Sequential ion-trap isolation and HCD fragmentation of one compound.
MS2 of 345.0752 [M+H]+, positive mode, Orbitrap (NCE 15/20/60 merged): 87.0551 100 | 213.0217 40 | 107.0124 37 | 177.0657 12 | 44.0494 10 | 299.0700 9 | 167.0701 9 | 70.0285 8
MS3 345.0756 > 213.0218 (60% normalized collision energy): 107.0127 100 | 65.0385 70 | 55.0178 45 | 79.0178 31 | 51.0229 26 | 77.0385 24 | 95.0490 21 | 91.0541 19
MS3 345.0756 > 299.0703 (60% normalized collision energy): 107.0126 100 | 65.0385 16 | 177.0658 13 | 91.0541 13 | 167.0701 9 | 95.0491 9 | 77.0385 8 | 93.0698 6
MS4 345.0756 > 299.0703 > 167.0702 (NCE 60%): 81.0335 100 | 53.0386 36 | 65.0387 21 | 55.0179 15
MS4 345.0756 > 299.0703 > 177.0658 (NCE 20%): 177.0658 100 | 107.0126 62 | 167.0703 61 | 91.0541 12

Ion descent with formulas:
C13H17N2O7S+ -(C4H8N2O3)-> C9H9O4S+
C13H17N2O7S+ -(CH2O2)-> C12H15N2O5S+
{"formula": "C13H16N2O7S", "smiles": "NC(=O)CC(NS(=O)(=O)c1ccc2c(c1)OCCCO2)C(=O)O"}
